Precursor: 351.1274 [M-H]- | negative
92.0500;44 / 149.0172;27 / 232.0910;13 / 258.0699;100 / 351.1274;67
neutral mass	352.1358
candidate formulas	C15H26Cl2F4 (-0.3 ppm), C19H20N4OS (-3.1 ppm), C9H15F3N10O2 (+4.3 ppm); 41 CHNOPSFCl formulas within 5 ppm
formula	C19H20N4OS
smiles	O=C(CN1CCN(c2nc3ccccc3s2)CC1)Nc1ccccc1
instrument	Orbitrap ID-X
collision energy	20% (normalized)
